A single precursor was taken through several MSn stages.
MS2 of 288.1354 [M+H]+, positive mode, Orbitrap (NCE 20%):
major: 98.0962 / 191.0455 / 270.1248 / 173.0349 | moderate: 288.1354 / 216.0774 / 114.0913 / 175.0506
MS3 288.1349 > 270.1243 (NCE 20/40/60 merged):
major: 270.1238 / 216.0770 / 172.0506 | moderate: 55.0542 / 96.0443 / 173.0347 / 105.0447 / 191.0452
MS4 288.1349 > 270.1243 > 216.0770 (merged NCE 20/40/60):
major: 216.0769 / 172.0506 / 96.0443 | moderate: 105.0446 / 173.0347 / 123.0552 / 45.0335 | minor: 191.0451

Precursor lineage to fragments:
C15H18N3O3+ -(H2O)-> C15H16N3O2+ -(C4H6)-> C11H10N3O2+
FORMULA	C15H17N3O3
SMILES	O=C(c1cnc2ccccn2c1=O)N(CCO)C1CCC1
